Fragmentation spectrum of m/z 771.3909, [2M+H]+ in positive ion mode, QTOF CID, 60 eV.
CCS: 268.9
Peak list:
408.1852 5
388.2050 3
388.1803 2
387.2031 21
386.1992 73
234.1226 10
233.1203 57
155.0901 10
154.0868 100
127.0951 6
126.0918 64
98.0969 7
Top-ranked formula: C20H24FN5O2
Assign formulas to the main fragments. 386.1992 C20H25FN5O2+, 154.0868 C8H12NO2+, 126.0918 C7H12NO+
Give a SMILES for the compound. c1c(F)cccc1Cc1nnc2n1CCN(C(=O)CN1CCCCCC1=O)C2
